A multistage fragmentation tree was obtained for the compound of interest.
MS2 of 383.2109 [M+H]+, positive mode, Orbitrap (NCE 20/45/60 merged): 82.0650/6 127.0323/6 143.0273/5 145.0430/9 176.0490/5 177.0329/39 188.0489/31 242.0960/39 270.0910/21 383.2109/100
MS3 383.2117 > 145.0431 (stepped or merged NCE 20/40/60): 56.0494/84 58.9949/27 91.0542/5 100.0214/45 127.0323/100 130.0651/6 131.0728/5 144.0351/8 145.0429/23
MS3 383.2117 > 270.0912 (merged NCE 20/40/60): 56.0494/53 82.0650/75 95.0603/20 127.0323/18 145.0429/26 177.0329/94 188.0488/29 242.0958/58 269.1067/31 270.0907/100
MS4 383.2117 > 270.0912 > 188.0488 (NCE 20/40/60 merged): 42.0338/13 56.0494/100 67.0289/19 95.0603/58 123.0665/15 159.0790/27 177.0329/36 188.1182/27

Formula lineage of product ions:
C18H31N4O3S+ -(C13H22N2O2)-> C5H9N2OS+
C18H31N4O3S+ -(C7H15N)-> C11H16N3O3S+ -(C5H6O)-> C6H10N3O2S+
FORMULA: C18H30N4O3S
SMILES: CCn1cnc(S(=O)(=O)N2CCC(C(=O)NC3CCCCCC3)CC2)c1
